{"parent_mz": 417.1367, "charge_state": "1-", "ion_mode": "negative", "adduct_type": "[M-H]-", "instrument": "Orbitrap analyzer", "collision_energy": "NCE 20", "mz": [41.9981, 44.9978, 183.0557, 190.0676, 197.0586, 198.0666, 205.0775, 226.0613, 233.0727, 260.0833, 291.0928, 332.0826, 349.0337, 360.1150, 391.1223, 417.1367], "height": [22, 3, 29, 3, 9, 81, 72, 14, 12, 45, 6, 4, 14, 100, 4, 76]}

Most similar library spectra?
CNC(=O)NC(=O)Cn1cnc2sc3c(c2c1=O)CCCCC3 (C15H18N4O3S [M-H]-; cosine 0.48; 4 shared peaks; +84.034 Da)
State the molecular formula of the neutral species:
C23H19FN4O3
Which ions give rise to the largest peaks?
360.1150 C21H15FN3O2-, 226.0613 C12H8N3O2-, 198.0666 C11H8N3O-, 183.0557 C11H7N2O-, 41.9981 CNO-
How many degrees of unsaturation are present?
16
Assigned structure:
C#CCNC(=O)c1cccc(-c2noc(C3CC(=O)N(C)C3c3ccc(F)cc3)n2)c1
